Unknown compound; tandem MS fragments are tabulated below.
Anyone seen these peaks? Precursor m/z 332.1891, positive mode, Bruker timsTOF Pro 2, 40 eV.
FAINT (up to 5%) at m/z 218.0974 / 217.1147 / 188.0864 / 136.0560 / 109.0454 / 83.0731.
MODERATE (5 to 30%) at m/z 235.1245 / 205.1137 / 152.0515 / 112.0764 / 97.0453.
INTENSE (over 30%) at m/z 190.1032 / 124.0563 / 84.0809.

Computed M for [M+H]+: 332.1891 - 1.0073 = 331.1818
23 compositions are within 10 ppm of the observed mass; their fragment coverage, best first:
C17H22FN5O +3.0 ppm, 99%
C16H29NO4S +0.3 ppm, 94%
C12H25N7O2S +8.4 ppm, 88%
C14H26FN5OS -7.2 ppm, 77%
The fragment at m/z 97.0453 argues against C16H29NO4S, since only C17H22FN5O gives a fit, namely C6H6F+.
Best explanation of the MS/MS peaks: C17H22FN5O (+3.0 ppm, RDBE 9).
Peak-by-peak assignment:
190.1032 C12H13FN+, loss of C5H10N4O
152.0515 C8H7FNO+, loss of C9H16N4
124.0563 C7H7FN+, loss of C10H16N4O
112.0764 C6H10NO+, loss of C11H13FN4
84.0809 C5H10N+, loss of C12H13FN4O
Product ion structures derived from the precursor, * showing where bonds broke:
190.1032 *CC1CCCN1C(*)c1ccc(F)cc1
152.0515 *C(C(N)=O)c1ccc(F)cc1
84.0809 *CC1CCCN1*
Confirmed: Cc1nc(C)n(CC2CCCN2C(C(N)=O)c2ccc(F)cc2)n1 (C17H22FN5O).
